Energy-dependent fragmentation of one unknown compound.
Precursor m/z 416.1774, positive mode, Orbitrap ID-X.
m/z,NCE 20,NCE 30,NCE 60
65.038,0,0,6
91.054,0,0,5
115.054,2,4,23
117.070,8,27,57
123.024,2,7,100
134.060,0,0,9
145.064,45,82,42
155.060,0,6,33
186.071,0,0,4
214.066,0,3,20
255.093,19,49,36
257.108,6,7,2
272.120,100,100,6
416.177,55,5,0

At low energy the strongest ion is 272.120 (C15H15FN3O+), but at high energy 123.024 (C7H4FO+) outgrows it.
Ion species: [M+H]+. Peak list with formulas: 272.120 C15H15FN3O+, 255.093 C15H12FN2O+, 214.066 C13H9FNO+, 155.060 C10H7N2+, 145.064 C10H9O+, 123.024 C7H4FO+, 117.070 C9H9+, 115.054 C9H7+. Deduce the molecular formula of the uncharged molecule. C25H22FN3O2. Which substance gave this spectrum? 2-fluoro-N-(3-{N-[(2-phenylcyclopropyl)carbonyl]ethanehydrazonoyl}phenyl)benzamide. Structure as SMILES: c1ccc(C(=O)Nc2cccc(C(C)=NNC(=O)C3CC3c3ccccc3)c2)c(F)c1.
